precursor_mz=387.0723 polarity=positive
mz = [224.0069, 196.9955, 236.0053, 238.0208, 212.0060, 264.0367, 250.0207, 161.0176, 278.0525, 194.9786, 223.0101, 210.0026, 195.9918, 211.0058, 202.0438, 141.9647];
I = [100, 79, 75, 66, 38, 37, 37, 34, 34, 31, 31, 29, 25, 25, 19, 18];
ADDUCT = [M+H]+
FORMULA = C15H19ClN4O2S2
FRAGMENTS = 238.0208 C10H9ClN3S+, 236.0053 C10H7ClN3S+, 212.0060 C8H7ClN3S+
SMILES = CS(=O)(=O)NCC1CCN(c2ccc(-c3ccc(Cl)s3)nn2)CC1
INSTRUMENT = Bruker timsTOF Pro 2
COLLISION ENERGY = 60 eV
CCS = 189.4
